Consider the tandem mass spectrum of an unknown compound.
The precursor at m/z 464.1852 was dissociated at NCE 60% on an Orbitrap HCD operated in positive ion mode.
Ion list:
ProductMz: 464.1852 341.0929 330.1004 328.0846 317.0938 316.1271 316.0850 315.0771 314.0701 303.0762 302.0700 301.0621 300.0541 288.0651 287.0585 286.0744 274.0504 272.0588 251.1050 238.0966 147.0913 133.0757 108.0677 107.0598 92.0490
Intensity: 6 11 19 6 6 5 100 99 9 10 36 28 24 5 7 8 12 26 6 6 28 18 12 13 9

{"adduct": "[M+H]+", "formula": "C25H26ClN5O2", "smiles": "COc1cc(OC)c(-c2cn3ccc(N4CCC(NCc5ccncc5)C4)cc3n2)cc1Cl"}
